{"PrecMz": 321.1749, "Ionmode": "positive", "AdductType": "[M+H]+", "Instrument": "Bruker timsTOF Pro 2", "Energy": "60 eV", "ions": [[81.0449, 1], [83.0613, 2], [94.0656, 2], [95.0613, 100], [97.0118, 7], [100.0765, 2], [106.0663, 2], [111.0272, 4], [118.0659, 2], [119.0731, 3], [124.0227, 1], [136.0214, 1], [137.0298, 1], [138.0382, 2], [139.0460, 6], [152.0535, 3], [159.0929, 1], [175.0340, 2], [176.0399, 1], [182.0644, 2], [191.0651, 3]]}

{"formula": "C16H24N4OS", "smiles": "Cn1ccnc1CN(C)CC(c1cccs1)N1CCOCC1"}
